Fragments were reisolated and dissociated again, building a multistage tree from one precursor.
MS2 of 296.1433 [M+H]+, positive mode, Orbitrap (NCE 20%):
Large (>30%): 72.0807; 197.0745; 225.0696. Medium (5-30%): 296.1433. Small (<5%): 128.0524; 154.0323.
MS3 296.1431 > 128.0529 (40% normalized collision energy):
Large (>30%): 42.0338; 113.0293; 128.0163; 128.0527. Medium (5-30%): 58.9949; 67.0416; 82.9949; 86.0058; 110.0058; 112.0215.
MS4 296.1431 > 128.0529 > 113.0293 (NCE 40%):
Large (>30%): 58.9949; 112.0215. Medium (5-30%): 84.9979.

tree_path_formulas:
C14H22N3O2S+ -(C8H12N2O2)-> C6H10NS+ -(CH3)-> C5H7NS+
{"formula": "C14H21N3O2S", "smiles": "CC(NC(=O)c1cnc(C(C)C)s1)C(=O)N1CCCC1"}
